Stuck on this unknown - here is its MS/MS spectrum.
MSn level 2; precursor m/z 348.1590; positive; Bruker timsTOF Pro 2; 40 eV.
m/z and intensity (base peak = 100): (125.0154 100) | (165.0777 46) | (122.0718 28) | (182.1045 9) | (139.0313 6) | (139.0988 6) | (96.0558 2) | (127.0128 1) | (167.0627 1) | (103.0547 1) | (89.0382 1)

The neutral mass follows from [M+H]+ as 348.1590 - 1.0073 = 347.1517 Da.
Elemental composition C17H22ClN5O (+1.3 ppm, RDBE 9), picked from 59 formulas within 10 ppm.
Going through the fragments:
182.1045 C7H12N5O+, loss of C10H11Cl
165.0777 C7H9N4O+, loss of C10H14ClN
139.0988 C6H11N4+, loss of C11H12ClNO
125.0154 C7H6Cl+, loss of C10H17N5O; chlorobenzyl
122.0718 C6H8N3+, loss of C11H15ClN2O
The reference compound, CC(C)C(NC(=O)NC1CCc2ncnn2C1)c1ccccc1Cl, has the formula C17H22ClN5O.
